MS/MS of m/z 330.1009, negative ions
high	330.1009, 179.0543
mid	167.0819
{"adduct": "[M-H]-", "neutral_mass": "331.1088", "formula": "C17H18ClN3O2", "fragments": "167.0819 C8H11N2O2-", "rdbe": "10", "smiles": "c1ccnc2c(Cl)ccc(C(=O)NC3(C(N)=O)CCCCC3)c12", "instrument": "Orbitrap ID-X", "collision_energy": "NCE 20"}
